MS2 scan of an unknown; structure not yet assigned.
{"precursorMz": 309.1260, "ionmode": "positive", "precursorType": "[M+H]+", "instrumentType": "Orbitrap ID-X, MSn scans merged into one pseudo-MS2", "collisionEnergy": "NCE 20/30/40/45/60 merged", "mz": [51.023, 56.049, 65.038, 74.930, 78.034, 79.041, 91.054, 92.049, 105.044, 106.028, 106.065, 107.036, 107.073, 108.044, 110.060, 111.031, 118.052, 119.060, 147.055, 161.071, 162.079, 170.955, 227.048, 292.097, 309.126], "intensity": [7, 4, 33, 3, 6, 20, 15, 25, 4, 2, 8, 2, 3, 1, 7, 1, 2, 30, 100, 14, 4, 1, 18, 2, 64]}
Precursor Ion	C15H21N2O3S+
Formula	C15H20N2O3S
Groups	amide; sulfone; pyridine
Smiles	O=C(c1cccnc1)N1CC(S(=O)(=O)C2CCCCC2)C1
